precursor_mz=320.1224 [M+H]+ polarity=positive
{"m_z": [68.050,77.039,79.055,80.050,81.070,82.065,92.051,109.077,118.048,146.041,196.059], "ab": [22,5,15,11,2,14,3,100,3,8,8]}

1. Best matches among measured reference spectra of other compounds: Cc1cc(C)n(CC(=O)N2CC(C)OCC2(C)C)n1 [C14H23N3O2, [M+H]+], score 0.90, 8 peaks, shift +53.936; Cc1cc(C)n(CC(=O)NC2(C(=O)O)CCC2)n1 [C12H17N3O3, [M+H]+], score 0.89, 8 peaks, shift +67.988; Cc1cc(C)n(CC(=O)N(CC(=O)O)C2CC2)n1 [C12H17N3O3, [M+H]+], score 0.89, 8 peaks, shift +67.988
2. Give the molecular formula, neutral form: C13H16F3N3O3
3. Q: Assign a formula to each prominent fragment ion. 196.059 C7H9F3NO2+; 146.041 C6H6F2NO+; 82.065 C5H8N+; 80.050 C5H6N+; 68.050 C4H6N+
4. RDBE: 6
5. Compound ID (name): 1-[2-(3,5-dimethyl-1H-pyrazol-1-yl)acetyl]-3-(trifluoromethyl)pyrrolidine-3-carboxylic acid
6. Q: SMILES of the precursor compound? C1(C(=O)O)(C(F)(F)F)CCN(C(=O)Cn2nc(C)cc2C)C1
7. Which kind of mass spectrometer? Bruker timsTOF Pro 2
8. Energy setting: 60 eV
9. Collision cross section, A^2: 167.3
